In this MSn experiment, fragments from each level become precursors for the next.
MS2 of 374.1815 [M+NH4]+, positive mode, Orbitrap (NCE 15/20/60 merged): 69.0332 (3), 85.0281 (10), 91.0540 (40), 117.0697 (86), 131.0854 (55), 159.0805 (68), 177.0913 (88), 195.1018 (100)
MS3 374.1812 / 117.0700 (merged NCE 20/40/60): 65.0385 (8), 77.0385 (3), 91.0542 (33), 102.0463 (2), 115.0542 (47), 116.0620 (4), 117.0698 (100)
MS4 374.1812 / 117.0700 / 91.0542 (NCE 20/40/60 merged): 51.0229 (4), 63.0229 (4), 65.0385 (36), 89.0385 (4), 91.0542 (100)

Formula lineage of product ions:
C17H28NO8+, minus C8H19NO8 gives C9H9+, minus C2H2 gives C7H7+
FORMULA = C17H24O8
CLASS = Lipids and lipid-like molecules > Fatty Acyls > Fatty acyl glycosides
SMILES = O=C(O)CC(CCc1ccccc1)OC1OC(CO)C(O)C(O)C1O
MAIN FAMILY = Lamiaceae
